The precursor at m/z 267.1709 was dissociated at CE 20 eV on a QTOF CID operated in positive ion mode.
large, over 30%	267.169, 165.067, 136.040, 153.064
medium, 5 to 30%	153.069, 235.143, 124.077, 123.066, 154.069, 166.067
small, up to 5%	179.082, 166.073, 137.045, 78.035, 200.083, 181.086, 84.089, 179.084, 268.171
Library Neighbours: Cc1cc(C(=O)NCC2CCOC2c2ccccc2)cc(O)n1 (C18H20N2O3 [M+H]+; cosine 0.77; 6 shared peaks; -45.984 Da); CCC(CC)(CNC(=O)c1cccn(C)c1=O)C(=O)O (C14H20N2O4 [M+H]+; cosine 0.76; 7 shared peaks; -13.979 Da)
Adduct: [M+H]+
Neutral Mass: 266.1630
Candidate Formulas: C14H22N2O3 (+2.2 ppm), C13H27ClO3 (-4.7 ppm), C7H19FN8O2 (+8.0 ppm), C14H25ClF2 (+8.8 ppm); 12 CHNOPSFCl formulas within 10 ppm
Formula: C14H22N2O3
Smiles: COC(CNC(=O)c1ccn(C)c(=O)c1)C(C)(C)C
